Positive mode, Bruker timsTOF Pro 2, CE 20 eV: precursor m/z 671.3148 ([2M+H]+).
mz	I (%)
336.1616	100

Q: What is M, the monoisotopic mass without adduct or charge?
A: 335.1521
Q: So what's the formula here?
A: C21H21NO3
Q: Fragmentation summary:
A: 336.1616 C21H22NO3+
